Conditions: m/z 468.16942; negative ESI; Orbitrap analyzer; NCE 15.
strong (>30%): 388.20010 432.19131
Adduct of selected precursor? [M+Cl]-. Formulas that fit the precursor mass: C25H27N3O4 (-0.3 ppm), C12H26F3N9O5 (-2.0 ppm), C18H32FN5O2S2 (+4.3 ppm), C19H32ClN3O6 (+4.7 ppm); 65 CHNOPSFCl formulas within 5 ppm. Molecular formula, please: C25H27N3O4. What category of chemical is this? Camptothecins. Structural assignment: CCC1(O)C(=O)OCc2c1cc1n(c2=O)Cc2c-1nc1ccccc1c2CCNC(C)C. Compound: Belotecan.
